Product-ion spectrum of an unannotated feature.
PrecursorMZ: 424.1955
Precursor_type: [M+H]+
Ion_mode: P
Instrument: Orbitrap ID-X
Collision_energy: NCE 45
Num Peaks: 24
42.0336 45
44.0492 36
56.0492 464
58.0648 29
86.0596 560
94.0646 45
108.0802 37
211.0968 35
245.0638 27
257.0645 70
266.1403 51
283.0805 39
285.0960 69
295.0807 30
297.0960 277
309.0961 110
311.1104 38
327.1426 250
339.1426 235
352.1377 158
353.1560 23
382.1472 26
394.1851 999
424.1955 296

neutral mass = 423.1882
neutral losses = CH2O (formaldehyde) to 394.1851
formula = C20H24F3N5O2
groups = tertiary amine; pyridine; piperidine; pyrrolidine; pyrazole; trifluoromethyl
smiles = CC(C)n1nc(-c2cnc(N)c(OC(F)(F)F)c2)cc1C1C2CN(C3COC3)CC21
name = DLK-IN-1
